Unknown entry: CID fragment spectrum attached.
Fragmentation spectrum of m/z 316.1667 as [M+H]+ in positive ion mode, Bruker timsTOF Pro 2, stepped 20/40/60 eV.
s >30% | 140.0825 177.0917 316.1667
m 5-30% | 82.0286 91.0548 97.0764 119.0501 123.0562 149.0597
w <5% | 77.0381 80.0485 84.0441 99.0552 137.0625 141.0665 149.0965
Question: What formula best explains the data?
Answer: C17H21N3O3
Question: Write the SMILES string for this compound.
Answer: Cc1c(C(=O)NC(C)c2ccc3c(c2)OCCCO3)cnn1C
